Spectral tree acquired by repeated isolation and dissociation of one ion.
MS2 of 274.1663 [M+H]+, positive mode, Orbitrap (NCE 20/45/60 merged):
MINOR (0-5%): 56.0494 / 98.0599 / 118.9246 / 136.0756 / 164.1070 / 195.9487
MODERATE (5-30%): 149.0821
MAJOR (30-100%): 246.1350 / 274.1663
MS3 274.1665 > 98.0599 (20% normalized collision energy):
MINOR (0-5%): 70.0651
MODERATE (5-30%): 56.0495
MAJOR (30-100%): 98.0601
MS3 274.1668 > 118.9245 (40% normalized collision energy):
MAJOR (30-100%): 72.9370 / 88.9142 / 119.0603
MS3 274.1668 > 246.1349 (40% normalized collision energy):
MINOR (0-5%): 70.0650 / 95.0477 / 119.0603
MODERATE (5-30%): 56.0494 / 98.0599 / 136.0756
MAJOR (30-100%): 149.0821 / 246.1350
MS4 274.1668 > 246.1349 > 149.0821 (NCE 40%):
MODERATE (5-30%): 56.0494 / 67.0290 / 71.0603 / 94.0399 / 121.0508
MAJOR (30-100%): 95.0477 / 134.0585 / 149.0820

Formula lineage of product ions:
C14H20N5O+ -(C9H12N4)-> C5H8NO+
C14H20N5O+ -(C2H4)-> C12H16N5O+ -(C5H7NO)-> C7H9N4+
Formula: C14H19N5O
Smiles: CCc1nnc2ccc(N3CCOC4(CCC4)C3)nn12
